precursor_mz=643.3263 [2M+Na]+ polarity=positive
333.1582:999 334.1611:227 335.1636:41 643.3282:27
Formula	C19H22N2O2
Precursor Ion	C38H44N4NaO4+
Instrument	Bruker timsTOF Pro 2
Collision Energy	20 eV
Ccs	254.5
